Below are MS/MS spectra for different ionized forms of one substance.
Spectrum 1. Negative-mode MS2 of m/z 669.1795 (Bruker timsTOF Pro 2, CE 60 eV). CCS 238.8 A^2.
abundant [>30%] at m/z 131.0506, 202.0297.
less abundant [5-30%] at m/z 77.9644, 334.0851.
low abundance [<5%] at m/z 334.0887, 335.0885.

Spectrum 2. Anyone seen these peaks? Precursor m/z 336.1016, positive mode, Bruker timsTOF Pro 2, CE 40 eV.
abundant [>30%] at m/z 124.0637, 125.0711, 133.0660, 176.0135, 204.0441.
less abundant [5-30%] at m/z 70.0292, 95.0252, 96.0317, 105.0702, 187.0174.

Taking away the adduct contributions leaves 335.0934 from 669.1795 as [2M-H]-, 335.0943 from 336.1016 as [M+H]+.
Question: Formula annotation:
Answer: C15H17N3O4S
Question: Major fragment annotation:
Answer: from the [2M-H]- precursor, 131.0506 C9H7O-; 77.9644 NO2S-
Question: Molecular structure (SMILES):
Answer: O=S(=O)(NC1CCc2c(O)cccc21)c1cnn2c1OCCC2
